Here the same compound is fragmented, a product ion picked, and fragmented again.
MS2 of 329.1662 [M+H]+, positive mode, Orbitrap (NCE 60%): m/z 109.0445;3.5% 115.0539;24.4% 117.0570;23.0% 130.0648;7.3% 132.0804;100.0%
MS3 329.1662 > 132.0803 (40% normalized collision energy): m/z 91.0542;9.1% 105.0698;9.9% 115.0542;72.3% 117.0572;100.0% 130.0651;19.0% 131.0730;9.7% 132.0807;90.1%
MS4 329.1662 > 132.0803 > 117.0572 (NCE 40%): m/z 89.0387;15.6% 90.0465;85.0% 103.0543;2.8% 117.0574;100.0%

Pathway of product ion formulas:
C19H22FN2O2+ -(C10H12FNO2)-> C9H10N+ -(CH3)-> C8H7N+
formula	C19H21FN2O2
smiles	CC(Cc1ccccc1F)NC(=O)NC1Cc2ccccc2C1O
name	rac-1-[1-(2-fluorophenyl)propan-2-yl]-3-[(1R,2R)-1-hydroxy-2,3-dihydro-1H-inden-2-yl]urea
